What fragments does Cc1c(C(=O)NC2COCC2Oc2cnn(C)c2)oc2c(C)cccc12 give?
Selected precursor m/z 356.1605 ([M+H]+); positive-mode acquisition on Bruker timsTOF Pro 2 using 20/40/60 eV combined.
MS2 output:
strong | 173.0603
medium | 356.1617, 167.0823, 117.0704, 115.0548, 91.0546
weak | 242.1180, 190.0871, 145.0658
CCS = 181.8
